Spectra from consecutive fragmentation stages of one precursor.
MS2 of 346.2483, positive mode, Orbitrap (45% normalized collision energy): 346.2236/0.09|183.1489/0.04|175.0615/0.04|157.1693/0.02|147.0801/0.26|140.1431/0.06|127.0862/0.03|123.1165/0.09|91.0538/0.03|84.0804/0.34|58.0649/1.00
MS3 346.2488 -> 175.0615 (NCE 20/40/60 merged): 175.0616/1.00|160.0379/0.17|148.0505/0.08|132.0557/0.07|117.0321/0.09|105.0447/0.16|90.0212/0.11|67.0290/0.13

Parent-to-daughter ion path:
C20H32N3O2+ -(C10H23N2)-> C10H9NO2+
Adduct	[M+H]+
Formula	C20H31N3O2
Smiles	CC1(C)CC(NC(=O)NC2CCCOc3ccccc32)CC(C)(C)N1
